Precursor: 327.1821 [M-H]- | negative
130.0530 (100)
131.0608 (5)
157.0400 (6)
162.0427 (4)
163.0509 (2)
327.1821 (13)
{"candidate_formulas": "C10H28N6O4S (+0.3 ppm), C18H24N4O2 (-1.7 ppm), C13H27F3N4S (-4.5 ppm); 16 CHNOPSFCl formulas within 5 ppm", "formula": "C18H24N4O2", "fragments": "157.0400 C9H5N2O-; 131.0608 C8H7N2-; 130.0530 C8H6N2-", "smiles": "CCN1CCC2OCCN(C(=O)Cc3ccc4cn[nH]c4c3)C2C1", "instrument": "Orbitrap ID-X", "collision_energy": "60% (normalized)"}
